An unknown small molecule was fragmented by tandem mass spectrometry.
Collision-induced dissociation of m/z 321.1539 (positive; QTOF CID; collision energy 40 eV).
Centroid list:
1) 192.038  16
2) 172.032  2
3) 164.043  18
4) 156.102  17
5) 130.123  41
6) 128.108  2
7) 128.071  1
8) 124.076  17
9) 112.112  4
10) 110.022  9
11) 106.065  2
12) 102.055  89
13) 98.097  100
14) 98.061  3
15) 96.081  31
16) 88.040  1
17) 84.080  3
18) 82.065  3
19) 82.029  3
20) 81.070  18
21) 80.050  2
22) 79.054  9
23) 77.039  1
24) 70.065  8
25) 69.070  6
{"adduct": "[M+H]+", "neutral_mass": "320.1460", "precursor_ion": "C13H20F3N4O2+", "fragments": "192.038 C6H5F3N3O+, 164.043 C5H5F3N3+, 156.102 C8H14NO2+, 130.123 C7H16NO+, 124.076 C7H10NO+, 98.097 C6H12N+, 96.081 C6H10N+, 81.070 C6H9+", "formula": "C13H19F3N4O2", "rdbe": "5", "groups": "methoxy; urea; piperidine; pyrazole; trifluoromethyl", "smiles": "COCC1CCCN(C(=O)Nc2cnn(CC(F)(F)F)c2)C1", "name": "3-(methoxymethyl)-N-[1-(2,2,2-trifluoroethyl)-1H-pyrazol-4-yl]piperidine-1-carboxamide"}
